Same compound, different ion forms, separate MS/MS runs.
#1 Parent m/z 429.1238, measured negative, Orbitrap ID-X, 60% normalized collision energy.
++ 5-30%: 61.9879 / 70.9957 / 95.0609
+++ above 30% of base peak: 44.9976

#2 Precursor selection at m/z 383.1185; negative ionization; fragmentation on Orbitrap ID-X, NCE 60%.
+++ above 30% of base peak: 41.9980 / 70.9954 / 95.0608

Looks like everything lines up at 384.1256 from 429.1238 as [M+HCOO]-, 384.1258 from 383.1185 as [M-H]- neutral.
Formula: C19H20N4O3S
Fragments: from the [M+HCOO]- precursor, 95.0609 C5H7N2-, 44.9976 CHO2-
Smiles: COC(=O)c1ccc(C(=O)NCCc2csc(-n3nc(C)cc3C)n2)cc1
